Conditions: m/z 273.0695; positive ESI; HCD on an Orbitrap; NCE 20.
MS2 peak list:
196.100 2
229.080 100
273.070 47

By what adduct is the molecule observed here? [M+H]+
Monoisotopic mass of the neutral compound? 272.0619
Formulas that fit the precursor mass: C14H12N2O2S (+1.0 ppm), C9H15F2O5P (-1.1 ppm), C12H14FO4P (+3.1 ppm), C11H13FN2O3S (-3.2 ppm), C11H16ClF3S (+3.3 ppm); 18 CHNOPSFCl formulas within 5 ppm
Best-fit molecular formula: C14H12N2O2S
Q: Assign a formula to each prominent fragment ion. 229.080 C13H13N2S+
Any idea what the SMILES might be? Cc1cc(C)c2c(-n3cccc3)c(C(=O)O)sc2n1
